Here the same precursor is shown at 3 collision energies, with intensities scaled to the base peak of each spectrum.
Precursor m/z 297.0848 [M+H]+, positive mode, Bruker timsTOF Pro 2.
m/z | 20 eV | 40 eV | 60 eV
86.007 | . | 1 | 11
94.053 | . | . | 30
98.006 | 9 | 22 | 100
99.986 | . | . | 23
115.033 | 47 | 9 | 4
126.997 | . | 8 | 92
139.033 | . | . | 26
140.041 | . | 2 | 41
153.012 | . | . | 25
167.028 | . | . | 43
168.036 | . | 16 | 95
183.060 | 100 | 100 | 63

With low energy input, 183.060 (C8H11N2OS+) is the prominent product ion; with high energy input, 98.006 (C4H4NS+) is.
- Fragment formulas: 183.060 C8H11N2OS+, 168.036 C7H8N2OS+, 167.028 C7H7N2OS+, 140.041 C6H8N2S+, 139.033 C6H7N2S+, 126.997 C4H3N2OS+, 115.033 C4H7N2S+, 98.006 C4H4NS+
- State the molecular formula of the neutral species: C12H16N4OS2
- Write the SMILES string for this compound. CC(C)(C)c1cnc(NC(=O)NCc2nccs2)s1
